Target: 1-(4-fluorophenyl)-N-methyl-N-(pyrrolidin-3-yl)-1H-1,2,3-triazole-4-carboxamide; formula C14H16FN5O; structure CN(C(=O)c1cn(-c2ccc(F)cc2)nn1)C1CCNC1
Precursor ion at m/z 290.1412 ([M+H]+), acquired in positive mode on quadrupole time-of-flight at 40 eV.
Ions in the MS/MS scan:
MZ	95.030	95.061	99.056	107.029	109.045	122.040	123.056	124.057	134.041	135.048	136.056	148.056	149.054	150.072	162.036	164.052
Abund	10	7	9	5	10	18	19	14	35	19	12	8	11	8	72	100
